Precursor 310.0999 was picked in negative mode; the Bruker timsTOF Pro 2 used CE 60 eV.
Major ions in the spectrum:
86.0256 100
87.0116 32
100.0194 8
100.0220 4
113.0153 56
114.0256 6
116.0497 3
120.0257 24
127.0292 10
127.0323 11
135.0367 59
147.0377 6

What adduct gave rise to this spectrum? [M-H]-
Elemental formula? C17H14FN3O2
Groups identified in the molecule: aniline nitrogen, nitrile, carbamate, benzene ring, aryl fluoride
Tentative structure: N#Cc1c(F)cccc1NCc1cccc(N2CCOC2=O)c1
Name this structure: 2-fluoro-6-({[3-(2-oxo-1,3-oxazolidin-3-yl)phenyl]methyl}amino)benzonitrile
